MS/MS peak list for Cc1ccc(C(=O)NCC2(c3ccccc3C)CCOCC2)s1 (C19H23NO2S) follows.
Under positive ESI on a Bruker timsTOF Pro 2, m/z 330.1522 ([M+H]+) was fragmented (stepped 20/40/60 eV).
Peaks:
97.011	60	C5H5S+
105.070	63	C8H9+
125.006	999	C6H5OS+
127.003	60
142.033	152	C6H8NOS+
143.086	63	C11H11+
238.090	36	C12H16NO2S+
330.153	143	C19H24NO2S+
CCS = 177.9
